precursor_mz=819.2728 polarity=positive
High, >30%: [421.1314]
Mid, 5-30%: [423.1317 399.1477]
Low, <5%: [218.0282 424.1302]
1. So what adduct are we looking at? [2M+Na]+
2. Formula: C20H22N4O3S
3. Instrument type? Bruker timsTOF Pro 2
4. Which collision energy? 40 eV
5. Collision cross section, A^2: 288.9
